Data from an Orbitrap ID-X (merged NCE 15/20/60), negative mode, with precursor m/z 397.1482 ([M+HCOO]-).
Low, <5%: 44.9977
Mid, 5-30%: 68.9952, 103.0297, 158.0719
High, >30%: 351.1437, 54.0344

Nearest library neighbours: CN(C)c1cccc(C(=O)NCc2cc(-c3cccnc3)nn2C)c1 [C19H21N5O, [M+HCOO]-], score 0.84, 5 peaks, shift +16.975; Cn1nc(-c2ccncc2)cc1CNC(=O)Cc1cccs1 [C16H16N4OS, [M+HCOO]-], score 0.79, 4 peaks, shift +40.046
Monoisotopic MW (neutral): 352.1511
Neutral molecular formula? C17H19F3N4O
Annotated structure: Cn1nc(-c2cccnc2)cc1C(=O)NC1(C(F)(F)F)CCCCC1
